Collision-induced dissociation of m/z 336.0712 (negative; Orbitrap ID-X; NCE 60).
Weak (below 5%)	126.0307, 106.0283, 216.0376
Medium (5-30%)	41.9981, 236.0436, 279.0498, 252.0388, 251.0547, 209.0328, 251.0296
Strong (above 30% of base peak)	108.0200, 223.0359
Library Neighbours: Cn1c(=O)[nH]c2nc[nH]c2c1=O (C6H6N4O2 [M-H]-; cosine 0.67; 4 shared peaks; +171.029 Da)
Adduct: [M-H]-
Neutral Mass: 337.0787
Candidate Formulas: C14H10F3N5O2 (-0.5 ppm), C9H22ClFN3O3PS (-2.2 ppm), C10H22Cl2FN3O2S (-2.7 ppm), C13H14F3NO6 (+3.4 ppm), C19H15NO3S (+3.6 ppm); 42 CHNOPSFCl formulas within 5 ppm
Formula: C14H10F3N5O2
Fragments: 41.9981 CNO-
Smiles: Cn1nc(-c2ccc(C(F)(F)F)cc2)nc2c(=O)n(C)c(=O)nc1-2
Name: Walrycin B
